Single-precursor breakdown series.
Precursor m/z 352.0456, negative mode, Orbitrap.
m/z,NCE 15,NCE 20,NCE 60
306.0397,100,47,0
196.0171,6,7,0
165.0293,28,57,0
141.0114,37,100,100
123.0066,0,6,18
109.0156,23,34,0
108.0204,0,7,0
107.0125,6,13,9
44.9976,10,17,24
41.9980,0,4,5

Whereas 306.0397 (C12H9ClN5O3-) is the most intense fragment under gentle conditions, 141.0114 (C7H6ClO-) prevails under harsh ones.
By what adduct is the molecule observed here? [M+HCOO]-. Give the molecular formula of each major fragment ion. 306.0397 C12H9ClN5O3-; 165.0293 C5H3N5O2-; 141.0114 C7H6ClO-; 109.0156 C3HN4O-. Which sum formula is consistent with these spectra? C12H10ClN5O3. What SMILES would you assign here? o1nc(N)c(-c2noc(COc3ccc(Cl)cc3C)n2)n1.
